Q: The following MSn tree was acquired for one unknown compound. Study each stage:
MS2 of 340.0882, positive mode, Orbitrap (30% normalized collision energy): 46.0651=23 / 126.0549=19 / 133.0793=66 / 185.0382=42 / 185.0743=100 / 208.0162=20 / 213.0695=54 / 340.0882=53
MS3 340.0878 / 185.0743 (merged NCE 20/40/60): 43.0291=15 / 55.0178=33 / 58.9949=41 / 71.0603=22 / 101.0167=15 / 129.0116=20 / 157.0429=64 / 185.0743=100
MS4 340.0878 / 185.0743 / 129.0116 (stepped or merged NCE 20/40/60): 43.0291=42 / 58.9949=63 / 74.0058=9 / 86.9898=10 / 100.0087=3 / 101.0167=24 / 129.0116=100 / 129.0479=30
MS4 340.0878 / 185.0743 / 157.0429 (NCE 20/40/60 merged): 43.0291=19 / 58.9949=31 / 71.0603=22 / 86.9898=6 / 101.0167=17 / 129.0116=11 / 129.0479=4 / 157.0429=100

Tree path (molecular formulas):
C15H19ClN3O2S+, minus C7H6ClNO gives C8H13N2OS+, minus C4H8 gives C4H5N2OS+
C15H19ClN3O2S+, minus C7H6ClNO gives C8H13N2OS+, minus C2H4 gives C6H9N2OS+
What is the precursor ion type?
[M+H]+
Which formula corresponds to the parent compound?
C15H18ClN3O2S
Name:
(2Z)-N-(4-chlorophenyl)-3-ethyl-2-(ethylimino)-4-oxo-1,3-thiazinane-6-carboxamide
Deduced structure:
N(CC)=C1SC(C(=O)Nc2ccc(Cl)cc2)CC(=O)N1CC
